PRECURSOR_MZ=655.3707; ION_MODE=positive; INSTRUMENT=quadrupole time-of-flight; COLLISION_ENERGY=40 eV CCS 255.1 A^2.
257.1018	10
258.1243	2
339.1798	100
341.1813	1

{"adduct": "[2M+Na]+", "formula": "C17H24N4O2", "precursor_ion": "C34H48N8NaO4+", "smiles": "Cc1c(NC(=O)c2cccn2C)c(=O)n(C2CCCCC2)n1C", "name": "N-(2-cyclohexyl-1,5-dimethyl-3-oxo-2,3-dihydro-1H-pyrazol-4-yl)-1-methyl-1H-pyrrole-2-carboxamide"}
